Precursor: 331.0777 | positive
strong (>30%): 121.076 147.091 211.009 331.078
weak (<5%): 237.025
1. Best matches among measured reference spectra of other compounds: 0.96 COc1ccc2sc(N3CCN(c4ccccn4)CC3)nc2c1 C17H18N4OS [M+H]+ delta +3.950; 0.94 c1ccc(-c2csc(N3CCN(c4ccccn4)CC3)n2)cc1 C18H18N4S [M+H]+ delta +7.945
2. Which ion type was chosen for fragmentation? [M+H]+
3. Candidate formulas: C12H20ClFO5S (+0.1 ppm), C16H15ClN4S (-0.5 ppm), C16H14F4OS (+0.8 ppm), C12H14N2O9 (+1.5 ppm), C10H16F2N2O6S (+2.2 ppm); 44 CHNOPSFCl formulas within 5 ppm
4. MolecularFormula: C16H15ClN4S
5. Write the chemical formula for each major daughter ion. 237.025 C11H10ClN2S+; 211.009 C9H8ClN2S+; 147.091 C9H11N2+; 121.076 C7H9N2+
6. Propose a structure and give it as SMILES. Clc1cccc2sc(N3CCN(c4ccccn4)CC3)nc12
7. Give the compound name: 4-chloro-2-[4-(pyridin-2-yl)piperazin-1-yl]-1,3-benzothiazole
8. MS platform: Orbitrap ID-X
9. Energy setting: NCE 30%
